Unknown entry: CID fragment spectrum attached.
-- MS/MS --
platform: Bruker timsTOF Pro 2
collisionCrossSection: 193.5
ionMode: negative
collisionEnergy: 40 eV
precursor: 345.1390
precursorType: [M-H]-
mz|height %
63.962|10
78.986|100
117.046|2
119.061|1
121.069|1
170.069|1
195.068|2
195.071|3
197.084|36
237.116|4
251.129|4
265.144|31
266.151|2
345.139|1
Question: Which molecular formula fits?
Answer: C17H22N4O2S
Question: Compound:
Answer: 6-[4-(methanesulfonylmethyl)piperidin-1-yl]-N-phenylpyrimidin-4-amine
Question: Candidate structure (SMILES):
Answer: CS(=O)(=O)CC1CCN(c2cc(Nc3ccccc3)ncn2)CC1
